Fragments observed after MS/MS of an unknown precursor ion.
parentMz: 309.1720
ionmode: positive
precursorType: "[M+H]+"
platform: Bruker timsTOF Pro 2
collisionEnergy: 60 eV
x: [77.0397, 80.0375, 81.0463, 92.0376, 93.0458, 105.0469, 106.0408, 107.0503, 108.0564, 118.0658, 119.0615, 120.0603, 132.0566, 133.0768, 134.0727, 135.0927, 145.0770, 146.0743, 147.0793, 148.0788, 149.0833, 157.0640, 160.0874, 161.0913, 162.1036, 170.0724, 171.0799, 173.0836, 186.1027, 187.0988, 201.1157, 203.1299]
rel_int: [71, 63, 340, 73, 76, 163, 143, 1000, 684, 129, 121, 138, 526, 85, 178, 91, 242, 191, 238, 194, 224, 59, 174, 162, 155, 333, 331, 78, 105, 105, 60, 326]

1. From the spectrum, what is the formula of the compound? C18H20N4O
2. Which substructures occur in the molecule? aniline nitrogen, benzene ring, pyrimidine
3. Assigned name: 2,2-dimethyl-4-{2-methyl-7H-pyrrolo[2,3-d]pyrimidin-4-yl}-2,3,4,5-tetrahydro-1,4-benzoxazepine
4. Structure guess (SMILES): n1c(C)nc2[nH]ccc2c1N1Cc2ccccc2OC(C)(C)C1
